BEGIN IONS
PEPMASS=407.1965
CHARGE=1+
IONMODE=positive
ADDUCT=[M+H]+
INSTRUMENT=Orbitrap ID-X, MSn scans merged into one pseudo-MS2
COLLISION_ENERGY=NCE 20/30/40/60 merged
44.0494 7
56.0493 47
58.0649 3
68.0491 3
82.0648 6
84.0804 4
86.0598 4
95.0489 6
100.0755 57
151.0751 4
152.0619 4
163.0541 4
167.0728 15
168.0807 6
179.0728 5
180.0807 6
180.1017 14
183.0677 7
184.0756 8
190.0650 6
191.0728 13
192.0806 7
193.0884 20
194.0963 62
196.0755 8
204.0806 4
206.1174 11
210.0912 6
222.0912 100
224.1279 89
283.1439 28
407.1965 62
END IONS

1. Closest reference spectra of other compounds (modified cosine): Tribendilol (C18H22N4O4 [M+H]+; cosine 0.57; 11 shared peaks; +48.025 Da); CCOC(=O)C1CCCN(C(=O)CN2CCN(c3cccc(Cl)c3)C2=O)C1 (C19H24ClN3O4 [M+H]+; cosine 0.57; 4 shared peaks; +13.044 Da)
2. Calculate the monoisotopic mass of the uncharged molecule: 406.1893
3. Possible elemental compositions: C24H26N2O4 (-0.1 ppm), C25H27FN2S (+3.3 ppm), C24H29ClF2O (+4.2 ppm); 56 CHNOPSFCl formulas within 5 ppm
4. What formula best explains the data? C24H26N2O4
5. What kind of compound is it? Carbazoles
6. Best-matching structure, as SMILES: COc1ccccc1OCCNCC(O)COc1cccc2[nH]c3ccccc3c12
7. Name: carvedilol
